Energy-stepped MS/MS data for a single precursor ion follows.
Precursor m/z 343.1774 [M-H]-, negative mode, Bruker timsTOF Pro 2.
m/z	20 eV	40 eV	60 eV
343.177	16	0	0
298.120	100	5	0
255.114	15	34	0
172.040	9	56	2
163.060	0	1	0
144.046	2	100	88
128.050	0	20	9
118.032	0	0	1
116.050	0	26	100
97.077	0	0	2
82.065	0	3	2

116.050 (C8H6N-) becomes the base peak at high energy, while 298.120 (C16H16N3O3-) holds that role at low energy.
- Major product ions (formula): 298.120 C16H16N3O3-; 255.114 C15H15N2O2-; 172.040 C10H6NO2-; 144.046 C9H6NO-; 128.050 C9H6N-; 116.050 C8H6N-
- Formula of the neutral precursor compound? C18H24N4O3
- Suggested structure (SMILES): CN(C)C(=O)NC1CCCN(C(=O)CC2C(=O)Nc3ccccc32)C1
- Compound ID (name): 3,3-dimethyl-1-{1-[2-(2-oxo-2,3-dihydro-1H-indol-3-yl)acetyl]piperidin-3-yl}urea
